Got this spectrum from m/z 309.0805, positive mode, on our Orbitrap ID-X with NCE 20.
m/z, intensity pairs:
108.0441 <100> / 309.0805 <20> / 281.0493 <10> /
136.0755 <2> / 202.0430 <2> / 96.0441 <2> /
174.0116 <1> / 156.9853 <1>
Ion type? [M+H]+. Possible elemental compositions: C16H12N4OS (+0.1 ppm), C15H14ClFN2O2 (+1.4 ppm), C14H14FN2O3P (+2.0 ppm), C12H18Cl2F4 (+3.4 ppm), C10H15Cl2FN6 (+4.2 ppm); 30 CHNOPSFCl formulas within 5 ppm. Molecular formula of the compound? C15H14ClFN2O2. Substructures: amide, benzene ring, pyridine, aryl fluoride, aryl chloride. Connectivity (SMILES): CCOc1ncccc1CNC(=O)c1cc(F)ccc1Cl. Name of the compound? 2-CHLORO-N-[(2-ETHOXYPYRIDIN-3-YL)METHYL]-5-FLUOROBENZAMIDE.
